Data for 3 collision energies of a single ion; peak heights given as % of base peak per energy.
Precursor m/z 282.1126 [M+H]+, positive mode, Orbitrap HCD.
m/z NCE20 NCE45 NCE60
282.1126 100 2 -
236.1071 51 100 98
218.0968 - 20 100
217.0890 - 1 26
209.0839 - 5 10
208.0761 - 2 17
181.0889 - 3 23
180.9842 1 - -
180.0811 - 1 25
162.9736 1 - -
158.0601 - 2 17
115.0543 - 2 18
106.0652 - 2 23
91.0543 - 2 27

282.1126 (C17H16NO3+) dominates at low energy and 218.0968 (C16H12N+) at high energy.
Assigned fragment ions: 236.1071 C16H14NO+, 218.0968 C16H12N+, 217.0890 C16H11N+, 208.0761 C14H10NO+, 181.0889 C13H11N+, 180.0811 C13H10N+, 158.0601 C10H8NO+, 115.0543 C9H7+. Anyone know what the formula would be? C17H15NO3. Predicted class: Phenylpropanoids and polyketides / Phenylpropanoic acids. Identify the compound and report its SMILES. CC(C(=O)O)c1ccc(N2Cc3ccccc3C2=O)cc1. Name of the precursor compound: indoprofen.
